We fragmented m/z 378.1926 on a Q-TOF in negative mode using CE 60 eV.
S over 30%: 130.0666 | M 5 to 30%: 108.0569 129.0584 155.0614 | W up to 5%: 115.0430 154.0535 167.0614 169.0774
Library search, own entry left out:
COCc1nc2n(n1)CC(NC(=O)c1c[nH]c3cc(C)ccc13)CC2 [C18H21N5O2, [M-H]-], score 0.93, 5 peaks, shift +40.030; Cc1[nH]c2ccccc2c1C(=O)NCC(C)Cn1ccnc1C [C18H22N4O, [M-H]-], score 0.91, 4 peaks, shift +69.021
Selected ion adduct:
[M-H]-
Computed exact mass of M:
379.2008
Anyone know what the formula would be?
C21H25N5O2
What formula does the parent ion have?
C21H24N5O2-
Q: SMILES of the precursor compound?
COC1CC(CNC(=O)c2c(C)[nH]c3ccccc23)N(c2cc(C)ncn2)C1
Compound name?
N-{[(2S,4S)-4-methoxy-1-(6-methylpyrimidin-4-yl)pyrrolidin-2-yl]methyl}-2-methyl-1H-indole-3-carboxamide
